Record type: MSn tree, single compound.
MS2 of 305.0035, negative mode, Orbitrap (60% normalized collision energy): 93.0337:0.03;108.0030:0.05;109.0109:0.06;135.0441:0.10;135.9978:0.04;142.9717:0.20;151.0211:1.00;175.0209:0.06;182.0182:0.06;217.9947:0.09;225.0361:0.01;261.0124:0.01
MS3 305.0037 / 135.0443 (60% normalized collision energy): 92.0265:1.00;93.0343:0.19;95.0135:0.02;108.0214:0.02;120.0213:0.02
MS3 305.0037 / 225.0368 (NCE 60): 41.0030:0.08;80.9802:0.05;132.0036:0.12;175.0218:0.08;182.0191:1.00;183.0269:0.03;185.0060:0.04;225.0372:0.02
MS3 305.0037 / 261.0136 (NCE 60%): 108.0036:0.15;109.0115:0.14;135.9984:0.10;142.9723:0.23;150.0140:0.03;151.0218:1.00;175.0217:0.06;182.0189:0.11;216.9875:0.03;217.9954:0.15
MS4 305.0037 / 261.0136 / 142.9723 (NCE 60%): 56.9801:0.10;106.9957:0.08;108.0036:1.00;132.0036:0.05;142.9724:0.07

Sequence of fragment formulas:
C15H10ClO3S-, minus CHClO2 gives C14H9OS-
C15H10ClO3S-, minus CO2 gives C14H10ClOS-, minus C8H6O gives C6H4ClS-
Question: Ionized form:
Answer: [M-H]-
Question: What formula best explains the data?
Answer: C15H11ClO3S
Question: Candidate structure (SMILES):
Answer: CC(=O)c1ccc(Sc2ccc(Cl)cc2C(=O)O)cc1
